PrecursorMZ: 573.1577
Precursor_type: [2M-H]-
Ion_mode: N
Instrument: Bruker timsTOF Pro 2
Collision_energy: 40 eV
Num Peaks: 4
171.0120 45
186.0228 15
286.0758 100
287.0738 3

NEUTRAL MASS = 287.0827
FORMULA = C12H17NO5S
SMILES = COc1ccc(S(=O)(=O)NC(C(=O)O)C(C)C)cc1
